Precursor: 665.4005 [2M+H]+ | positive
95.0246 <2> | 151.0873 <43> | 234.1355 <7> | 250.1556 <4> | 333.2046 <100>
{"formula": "C16H24N6O2", "fragments": "333.2046 C16H25N6O2+, 250.1556 C13H20N3O2+, 151.0873 C8H11N2O+", "smiles": "COC1CC(c2nncn2C)N(C(=O)c2cnn(CC(C)C)c2)C1", "instrument": "Bruker timsTOF Pro 2", "collision_energy": "stepped 20/40/60 eV", "ccs": "253.8"}
